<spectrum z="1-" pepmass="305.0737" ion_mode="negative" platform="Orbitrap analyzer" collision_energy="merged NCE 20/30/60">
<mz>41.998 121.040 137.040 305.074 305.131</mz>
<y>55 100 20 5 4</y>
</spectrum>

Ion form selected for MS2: [M-H]-. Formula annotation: C15H12F2N2O3. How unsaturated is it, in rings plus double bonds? 10. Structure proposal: O=C(O)CC(NC(=O)c1ccncc1)c1ccc(F)cc1F.
